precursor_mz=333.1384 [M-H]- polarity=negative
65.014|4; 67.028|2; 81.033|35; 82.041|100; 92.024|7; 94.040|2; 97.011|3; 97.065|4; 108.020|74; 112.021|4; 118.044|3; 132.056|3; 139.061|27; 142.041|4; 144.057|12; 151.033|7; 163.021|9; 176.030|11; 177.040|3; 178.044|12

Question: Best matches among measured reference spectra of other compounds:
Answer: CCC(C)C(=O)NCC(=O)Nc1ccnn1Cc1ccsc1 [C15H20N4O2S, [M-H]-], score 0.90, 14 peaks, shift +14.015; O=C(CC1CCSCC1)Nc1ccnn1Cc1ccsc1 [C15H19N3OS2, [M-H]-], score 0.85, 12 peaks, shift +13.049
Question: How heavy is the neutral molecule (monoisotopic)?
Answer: 334.1463
Question: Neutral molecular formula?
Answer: C16H22N4O2S
Question: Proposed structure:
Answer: c1cscc1Cn1nccc1NC(=O)CNC(=O)CC(C)(C)C
Question: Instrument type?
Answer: Bruker timsTOF Pro 2
Question: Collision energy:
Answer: 60 eV
Question: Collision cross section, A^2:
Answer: 198.0
